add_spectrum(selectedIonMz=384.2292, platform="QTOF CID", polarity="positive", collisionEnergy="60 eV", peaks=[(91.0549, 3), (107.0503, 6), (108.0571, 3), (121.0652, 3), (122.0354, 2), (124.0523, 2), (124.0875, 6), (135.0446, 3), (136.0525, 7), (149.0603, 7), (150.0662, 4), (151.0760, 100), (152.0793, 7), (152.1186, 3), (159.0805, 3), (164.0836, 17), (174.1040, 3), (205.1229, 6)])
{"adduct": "[M+H]+", "neutral_mass": "383.2209", "precursor_ion": "C22H30N3O3+", "fragments": "205.1229 C13H17O2+, 164.0836 C8H10N3O+, 151.0760 C9H11O2+, 150.0662 C7H8N3O+, 149.0603 C9H9O2+, 136.0525 C6H6N3O+, 124.0875 C6H10N3+, 107.0503 C7H7O+", "formula": "C22H29N3O3", "rdbe": "10", "groups": "amide, methoxy, benzene ring, pyrazole", "smiles": "CCn1nc(NC(=O)C2(c3ccc(OC)c(OC)c3)CCCC2)cc1C1CC1", "name": "N-(5-cyclopropyl-1-ethyl-1H-pyrazol-3-yl)-1-(3,4-dimethoxyphenyl)cyclopentane-1-carboxamide"}
